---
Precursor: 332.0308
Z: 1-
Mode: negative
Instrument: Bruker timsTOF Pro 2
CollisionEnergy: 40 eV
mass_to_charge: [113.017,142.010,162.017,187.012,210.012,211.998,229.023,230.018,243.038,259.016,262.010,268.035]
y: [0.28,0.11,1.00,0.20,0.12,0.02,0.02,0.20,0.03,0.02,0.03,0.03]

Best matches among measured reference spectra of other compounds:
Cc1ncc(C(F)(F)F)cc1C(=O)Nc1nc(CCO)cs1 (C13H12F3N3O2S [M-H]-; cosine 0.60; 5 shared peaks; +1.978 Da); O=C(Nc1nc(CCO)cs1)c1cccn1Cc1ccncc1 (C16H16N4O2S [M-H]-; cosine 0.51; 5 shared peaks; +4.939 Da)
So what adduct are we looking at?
[M-H]-
Anyone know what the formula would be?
C12H10F3N3O3S
Fragmentation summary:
187.012 C7H2F3N2O-, 162.017 C6H3F3NO-
Putative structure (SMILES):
O=C(Nc1nc(CCO)cs1)c1c[nH]c(=O)c(C(F)(F)F)c1
Compound:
N-[4-(2-hydroxyethyl)-1,3-thiazol-2-yl]-6-oxo-5-(trifluoromethyl)-1,6-dihydropyridine-3-carboxamide
